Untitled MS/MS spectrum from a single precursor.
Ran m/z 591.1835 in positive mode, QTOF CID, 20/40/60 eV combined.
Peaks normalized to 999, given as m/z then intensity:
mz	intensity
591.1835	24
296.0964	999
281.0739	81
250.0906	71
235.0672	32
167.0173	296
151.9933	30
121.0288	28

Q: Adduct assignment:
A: [2M+H]+
Q: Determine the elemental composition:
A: C14H17NO4S
Q: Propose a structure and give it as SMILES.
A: CS(=O)c1ccc(C(=O)N2CCC(C)(C(=O)O)C2)cc1
